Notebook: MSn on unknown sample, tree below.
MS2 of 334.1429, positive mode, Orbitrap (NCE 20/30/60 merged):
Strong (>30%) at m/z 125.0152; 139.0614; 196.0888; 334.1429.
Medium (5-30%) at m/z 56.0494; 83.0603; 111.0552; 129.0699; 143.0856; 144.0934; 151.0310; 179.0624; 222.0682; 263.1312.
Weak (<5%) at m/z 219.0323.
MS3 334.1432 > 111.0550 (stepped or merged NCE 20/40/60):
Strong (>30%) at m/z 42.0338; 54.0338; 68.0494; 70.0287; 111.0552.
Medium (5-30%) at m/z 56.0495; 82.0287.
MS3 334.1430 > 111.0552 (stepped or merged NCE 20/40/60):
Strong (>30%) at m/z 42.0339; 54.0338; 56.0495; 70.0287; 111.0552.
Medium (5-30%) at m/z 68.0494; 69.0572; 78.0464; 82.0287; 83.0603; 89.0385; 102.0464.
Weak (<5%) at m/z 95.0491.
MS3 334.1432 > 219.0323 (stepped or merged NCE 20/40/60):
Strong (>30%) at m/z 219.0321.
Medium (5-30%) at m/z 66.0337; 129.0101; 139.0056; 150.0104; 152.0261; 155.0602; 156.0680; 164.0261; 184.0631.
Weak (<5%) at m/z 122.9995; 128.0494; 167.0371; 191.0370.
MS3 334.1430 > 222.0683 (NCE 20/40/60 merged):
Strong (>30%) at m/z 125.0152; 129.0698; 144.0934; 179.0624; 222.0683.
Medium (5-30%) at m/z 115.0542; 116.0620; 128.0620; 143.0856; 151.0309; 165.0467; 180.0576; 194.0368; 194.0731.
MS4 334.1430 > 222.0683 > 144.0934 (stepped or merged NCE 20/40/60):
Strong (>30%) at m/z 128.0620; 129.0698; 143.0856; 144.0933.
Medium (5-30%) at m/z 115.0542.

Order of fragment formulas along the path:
C16H21ClN5O+ -(C11H14ClN3)-> C5H7N2O+
C16H21ClN5O+ -(C11H14ClN3)-> C5H7N2O+
C16H21ClN5O+ -(C4H8N4)-> C12H13ClNO+ -(CHClNO)-> C11H12+
- Identify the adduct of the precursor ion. [M+H]+
- what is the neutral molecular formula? C16H20ClN5O
- Identify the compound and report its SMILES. Cc1c(NC(=O)N2CCC(c3ccc(Cl)cc3)CC2)nnn1C
